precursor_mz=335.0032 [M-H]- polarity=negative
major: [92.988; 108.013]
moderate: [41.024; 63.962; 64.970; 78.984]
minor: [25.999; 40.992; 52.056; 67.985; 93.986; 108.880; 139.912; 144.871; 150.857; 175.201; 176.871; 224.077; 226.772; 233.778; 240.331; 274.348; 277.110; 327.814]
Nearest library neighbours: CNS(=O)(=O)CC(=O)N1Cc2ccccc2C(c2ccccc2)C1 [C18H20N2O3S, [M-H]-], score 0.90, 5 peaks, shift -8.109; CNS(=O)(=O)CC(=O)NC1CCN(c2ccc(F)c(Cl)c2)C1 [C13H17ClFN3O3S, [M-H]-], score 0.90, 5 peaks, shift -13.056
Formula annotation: C12H14Cl2N2O3S
Predicted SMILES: CNS(=O)(=O)CC(=O)N1CCc2cc(Cl)cc(Cl)c2C1
Instrument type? Bruker timsTOF Pro 2
CE: 60 eV
Collision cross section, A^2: 171.9
